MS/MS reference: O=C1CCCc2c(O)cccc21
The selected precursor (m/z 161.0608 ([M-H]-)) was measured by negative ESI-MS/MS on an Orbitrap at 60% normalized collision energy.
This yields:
**+++ [> 30 %]** 41.0029; 115.0550; 118.0421; 119.0499; 145.0291; 146.0370; 159.0448; 161.0605
